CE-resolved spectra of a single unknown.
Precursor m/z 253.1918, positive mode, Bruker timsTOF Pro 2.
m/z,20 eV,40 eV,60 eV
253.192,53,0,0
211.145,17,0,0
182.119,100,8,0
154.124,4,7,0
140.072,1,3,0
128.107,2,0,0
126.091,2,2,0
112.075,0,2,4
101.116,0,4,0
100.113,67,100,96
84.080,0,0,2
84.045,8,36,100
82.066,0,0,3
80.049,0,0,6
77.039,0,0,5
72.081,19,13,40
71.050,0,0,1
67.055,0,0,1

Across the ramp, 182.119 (C10H16NO2+) is the base peak at the low end and 84.045 (C4H6NO+) at the high end.
Q: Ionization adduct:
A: [M+H]+
Q: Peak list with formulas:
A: 211.145 C11H19N2O2+; 182.119 C10H16NO2+; 100.113 C6H14N+; 84.045 C4H6NO+; 72.081 C4H10N+
Q: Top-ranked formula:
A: C14H24N2O2
Q: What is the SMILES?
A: CCCN(C(=O)C1CC(=O)N(C(C)C)C1)C1CC1
